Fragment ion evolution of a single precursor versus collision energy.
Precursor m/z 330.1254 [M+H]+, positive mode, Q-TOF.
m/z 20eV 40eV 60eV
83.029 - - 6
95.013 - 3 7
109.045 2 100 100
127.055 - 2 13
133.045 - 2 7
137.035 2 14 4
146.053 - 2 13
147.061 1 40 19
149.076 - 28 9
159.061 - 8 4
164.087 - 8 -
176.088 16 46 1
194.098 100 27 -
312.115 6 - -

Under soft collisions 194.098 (C11H13FNO+) leads; under hard collisions 109.045 (C7H6F+) leads.
FRAGMENTS	194.098 C11H13FNO+; 176.088 C11H11FN+; 149.076 C10H10F+; 147.061 C10H8F+; 146.053 C10H7F+; 137.035 C6H5N2O2+; 127.055 C10H7+; 109.045 C7H6F+
FORMULA	C17H16FN3O3
SMILES	C1C(O)CC(c2ccc(F)cc2)N1Cc1nnc(-c2ccco2)o1
